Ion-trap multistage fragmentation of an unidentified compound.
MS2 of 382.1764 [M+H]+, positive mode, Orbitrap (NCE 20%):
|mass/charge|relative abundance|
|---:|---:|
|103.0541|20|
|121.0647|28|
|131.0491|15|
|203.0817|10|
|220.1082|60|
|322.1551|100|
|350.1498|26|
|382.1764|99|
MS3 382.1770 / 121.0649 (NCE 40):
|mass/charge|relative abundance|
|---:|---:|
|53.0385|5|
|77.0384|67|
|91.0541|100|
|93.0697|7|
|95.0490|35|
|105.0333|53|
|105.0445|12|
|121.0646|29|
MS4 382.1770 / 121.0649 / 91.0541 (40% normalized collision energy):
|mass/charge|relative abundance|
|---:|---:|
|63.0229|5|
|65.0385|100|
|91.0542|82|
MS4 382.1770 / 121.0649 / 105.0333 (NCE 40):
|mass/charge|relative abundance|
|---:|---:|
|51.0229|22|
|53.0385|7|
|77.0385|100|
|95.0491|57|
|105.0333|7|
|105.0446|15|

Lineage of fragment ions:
C21H24N3O4+, minus C13H15N3O3 gives C8H9O+, minus CH2O gives C7H7+
C21H24N3O4+, minus C13H15N3O3 gives C8H9O+, minus CH4 gives C7H5O+
- Anyone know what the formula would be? C21H23N3O4
- What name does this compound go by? EiM08-20111
- Inferred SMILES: COC(=O)C(Cc1ccccc1)NC(=O)c1cc(C(C)C)nc2onc(C)c12
